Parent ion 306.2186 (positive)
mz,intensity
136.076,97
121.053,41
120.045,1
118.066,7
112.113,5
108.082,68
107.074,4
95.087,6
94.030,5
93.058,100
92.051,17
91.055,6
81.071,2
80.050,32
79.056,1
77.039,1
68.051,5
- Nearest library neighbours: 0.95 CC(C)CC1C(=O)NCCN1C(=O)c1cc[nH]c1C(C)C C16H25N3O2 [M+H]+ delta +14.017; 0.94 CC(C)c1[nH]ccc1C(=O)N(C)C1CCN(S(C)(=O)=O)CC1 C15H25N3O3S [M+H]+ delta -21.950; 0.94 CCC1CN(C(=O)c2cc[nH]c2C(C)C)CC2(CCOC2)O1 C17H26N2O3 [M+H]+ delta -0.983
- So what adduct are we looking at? [M+H]+
- Mass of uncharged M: 305.2103
- Formula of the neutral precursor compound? C17H27N3O2
- Calculate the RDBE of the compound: 6
- Annotated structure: CC(C)c1[nH]ccc1C(=O)NC(CC(N)=O)C1CCCCC1
- Instrument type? Bruker timsTOF Pro 2
- Collision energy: 60 eV
- CCS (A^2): 179.3
